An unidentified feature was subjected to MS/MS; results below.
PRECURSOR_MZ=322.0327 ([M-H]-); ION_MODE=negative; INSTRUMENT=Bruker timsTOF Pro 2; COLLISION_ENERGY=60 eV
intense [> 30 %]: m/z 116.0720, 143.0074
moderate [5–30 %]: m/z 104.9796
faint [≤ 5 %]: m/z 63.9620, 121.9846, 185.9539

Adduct [M-H]- -> M = 322.0327 + 1.0073 = 323.0400 Da
Formula: C12H15ClFNO4S, +1.7 ppm, RDBE 5 (one of 88 candidates at 10 ppm).
So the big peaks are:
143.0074 C7H5ClF-, loss of C5H9NO4S
116.0720 C5H10NO2-, loss of C7H4ClFO2S
With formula C12H15ClFNO4S, the structure that explains the spectrum is CCCN(CC(=O)O)S(=O)(=O)Cc1c(F)cccc1Cl.
Remember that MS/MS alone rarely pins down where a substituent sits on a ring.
